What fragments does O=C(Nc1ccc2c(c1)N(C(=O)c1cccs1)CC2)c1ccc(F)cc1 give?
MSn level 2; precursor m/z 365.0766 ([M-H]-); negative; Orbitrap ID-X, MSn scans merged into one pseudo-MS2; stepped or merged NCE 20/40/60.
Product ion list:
41.9982(6)(CNO-)  56.9799(7)  75.0241(14)(C6H3-)  82.9955(18)(C4H3S-)  95.0299(21)(C6H4F-)  157.0407(17)(C9H5N2O-)  159.0556(2)(C9H7N2O-)  185.0353(8)(C10H5N2O2-)  241.0440(20)(C13H9N2OS-)  253.0779(30)(C15H10FN2O-)  365.0763(100)(C20H14FN2O2S-)
